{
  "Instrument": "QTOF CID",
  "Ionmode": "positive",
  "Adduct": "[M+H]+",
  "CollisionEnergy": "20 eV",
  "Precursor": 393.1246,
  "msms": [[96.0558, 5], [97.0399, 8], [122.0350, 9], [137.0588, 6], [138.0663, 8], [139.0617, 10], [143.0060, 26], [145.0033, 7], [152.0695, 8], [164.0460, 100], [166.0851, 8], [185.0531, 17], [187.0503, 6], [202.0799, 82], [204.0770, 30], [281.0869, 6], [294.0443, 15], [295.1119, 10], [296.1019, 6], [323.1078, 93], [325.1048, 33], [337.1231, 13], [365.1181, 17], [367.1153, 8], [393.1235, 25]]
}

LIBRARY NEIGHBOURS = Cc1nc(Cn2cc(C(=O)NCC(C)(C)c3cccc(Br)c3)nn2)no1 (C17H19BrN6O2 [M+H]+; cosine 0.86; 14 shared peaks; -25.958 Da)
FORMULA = C17H18ClFN6O2
SMILES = Cc1nc(Cn2cc(C(=O)NCC(C)(C)c3cccc(Cl)c3F)nn2)no1
